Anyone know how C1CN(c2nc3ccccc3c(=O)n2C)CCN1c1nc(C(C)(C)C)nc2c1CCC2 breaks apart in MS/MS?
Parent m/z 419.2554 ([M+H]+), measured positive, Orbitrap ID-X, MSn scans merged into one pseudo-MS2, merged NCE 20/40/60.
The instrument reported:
**tall (above 30% of base peak)** 419.255 [C24H31N6O+] 228.113 [C13H14N3O+] 218.165 [C13H20N3+]
**medium (5-30%)** 202.097 [C11H12N3O+] 188.082 [C10H10N3O+] 202.134 [C12H16N3+] 203.142 [C12H17N3+]
**short (below 5%)** 146.060 159.055 [C9H7N2O+] 244.181 [C15H22N3+] 185.058 [C10H7N3O+] 177.066 131.060 [C8H7N2+] 90.034 135.091 [C8H11N2+] 188.118 [C11H14N3+]
